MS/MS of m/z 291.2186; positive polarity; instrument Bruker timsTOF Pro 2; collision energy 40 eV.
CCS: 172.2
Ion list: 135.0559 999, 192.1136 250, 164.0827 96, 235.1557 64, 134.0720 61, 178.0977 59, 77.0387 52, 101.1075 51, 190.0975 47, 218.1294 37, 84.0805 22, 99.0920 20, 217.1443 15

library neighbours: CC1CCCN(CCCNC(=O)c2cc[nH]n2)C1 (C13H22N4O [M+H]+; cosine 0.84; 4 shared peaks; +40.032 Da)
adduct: [M+H]+
formula: C16H26N4O
fragments: 192.1136 C10H14N3O+; 164.0827 C8H10N3O+; 135.0559 C7H7N2O+
smiles: CC(C)(C)N1CCCN(C(=O)c2cc(C3CC3)[nH]n2)CC1
